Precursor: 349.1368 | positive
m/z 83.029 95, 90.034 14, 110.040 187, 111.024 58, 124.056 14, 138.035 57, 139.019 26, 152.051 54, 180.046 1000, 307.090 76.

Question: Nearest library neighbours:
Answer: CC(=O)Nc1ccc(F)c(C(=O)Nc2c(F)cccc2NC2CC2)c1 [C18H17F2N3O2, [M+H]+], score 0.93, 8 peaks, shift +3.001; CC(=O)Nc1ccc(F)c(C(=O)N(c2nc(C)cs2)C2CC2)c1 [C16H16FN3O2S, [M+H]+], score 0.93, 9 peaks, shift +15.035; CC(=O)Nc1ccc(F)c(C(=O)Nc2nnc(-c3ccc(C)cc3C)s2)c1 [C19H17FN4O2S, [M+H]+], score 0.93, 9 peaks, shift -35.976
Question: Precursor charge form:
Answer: [M+H]+
Question: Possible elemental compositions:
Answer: C20H22ClFO2 (+0.8 ppm), C18H18F2N2O3 (+2.8 ppm), C23H21ClO (+4.1 ppm), C10H23ClF2N6OS (-4.4 ppm), C11H23F3N4OS2 (+8.6 ppm); 84 CHNOPSFCl formulas within 10 ppm
Question: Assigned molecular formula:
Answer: C18H18F2N2O3
Question: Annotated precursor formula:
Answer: C18H19F2N2O3+
Question: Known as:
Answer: 5-acetamido-2-fluoro-N-[5-fluoro-2-(propan-2-yloxy)phenyl]benzamide
Question: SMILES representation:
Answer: CC(=O)Nc1ccc(F)c(C(=O)Nc2cc(F)ccc2OC(C)C)c1
Question: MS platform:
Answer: Bruker timsTOF Pro 2
Question: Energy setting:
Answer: stepped 20/40/60 eV
Question: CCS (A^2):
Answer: 179.2
